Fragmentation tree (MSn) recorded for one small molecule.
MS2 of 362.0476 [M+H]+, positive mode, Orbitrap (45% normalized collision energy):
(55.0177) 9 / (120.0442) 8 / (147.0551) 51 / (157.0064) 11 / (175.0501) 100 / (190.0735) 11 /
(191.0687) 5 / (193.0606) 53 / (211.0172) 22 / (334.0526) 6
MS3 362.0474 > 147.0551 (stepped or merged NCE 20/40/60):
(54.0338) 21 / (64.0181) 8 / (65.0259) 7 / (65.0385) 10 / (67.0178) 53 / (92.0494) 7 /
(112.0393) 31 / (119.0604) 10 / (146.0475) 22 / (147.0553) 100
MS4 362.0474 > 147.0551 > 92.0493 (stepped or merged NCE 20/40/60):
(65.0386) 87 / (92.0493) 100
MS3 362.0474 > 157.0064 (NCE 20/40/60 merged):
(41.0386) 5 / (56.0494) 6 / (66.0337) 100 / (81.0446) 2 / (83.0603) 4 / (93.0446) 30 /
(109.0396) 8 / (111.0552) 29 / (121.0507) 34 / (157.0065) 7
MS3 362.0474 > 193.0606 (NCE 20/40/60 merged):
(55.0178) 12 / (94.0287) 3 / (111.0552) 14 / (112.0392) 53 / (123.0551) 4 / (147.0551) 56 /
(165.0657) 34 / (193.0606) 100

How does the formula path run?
C12H16N3O6S2+ -(C4H9NO5S2)-> C8H7N2O+ -(C2HNO)-> C6H6N+
C12H16N3O6S2+ -(C7H11NO4S)-> C5H5N2O2S+
FORMULA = C12H15N3O6S2
SMILES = C(CNS(=O)(=O)c1ccc(N2C(=O)CCC2=O)nc1)S(C)(=O)=O
